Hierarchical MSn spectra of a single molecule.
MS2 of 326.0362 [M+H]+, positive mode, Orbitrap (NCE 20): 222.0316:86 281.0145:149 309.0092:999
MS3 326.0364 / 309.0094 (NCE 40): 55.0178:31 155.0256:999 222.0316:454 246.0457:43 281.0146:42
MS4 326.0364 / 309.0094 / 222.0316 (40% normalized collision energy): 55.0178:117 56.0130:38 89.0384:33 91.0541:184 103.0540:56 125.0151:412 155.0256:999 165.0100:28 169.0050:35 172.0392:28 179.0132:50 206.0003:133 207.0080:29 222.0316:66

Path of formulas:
C13H13ClN3O3S+, minus H3N gives C13H10ClN2O3S+
{"formula": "C13H12ClN3O3S", "smiles": "COc1ccc(Cl)cc1-c1cc(=O)[nH]c(=S)n1CC(N)=O"}
